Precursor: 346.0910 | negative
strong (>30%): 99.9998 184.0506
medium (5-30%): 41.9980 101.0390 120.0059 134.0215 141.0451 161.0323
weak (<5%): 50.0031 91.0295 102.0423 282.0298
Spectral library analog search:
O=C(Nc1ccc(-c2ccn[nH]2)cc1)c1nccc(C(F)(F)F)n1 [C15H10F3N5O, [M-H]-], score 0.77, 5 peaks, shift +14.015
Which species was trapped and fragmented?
[M-H]-
What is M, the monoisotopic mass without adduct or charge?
347.0994
From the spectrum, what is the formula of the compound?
C16H12F3N5O
Signature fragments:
41.9980 = cyanate
Enter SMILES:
Cc1nc(C(=O)Nc2cccc(-c3ccn[nH]3)c2)cc(C(F)(F)F)n1
MS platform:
Orbitrap ID-X
Which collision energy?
NCE 60%
